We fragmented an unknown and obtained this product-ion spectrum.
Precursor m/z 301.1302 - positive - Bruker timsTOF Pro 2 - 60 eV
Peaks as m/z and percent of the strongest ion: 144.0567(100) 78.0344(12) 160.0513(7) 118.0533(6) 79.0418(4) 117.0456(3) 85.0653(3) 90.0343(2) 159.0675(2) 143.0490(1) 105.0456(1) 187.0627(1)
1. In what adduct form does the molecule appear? [M+H]+
2. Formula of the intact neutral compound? C15H16N4O3
3. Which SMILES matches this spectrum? COC1(c2nc(-c3cnc4ccccn34)no2)CCOCC1
4. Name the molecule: 3-{imidazo[1,2-a]pyridin-3-yl}-5-(4-methoxyoxan-4-yl)-1,2,4-oxadiazole
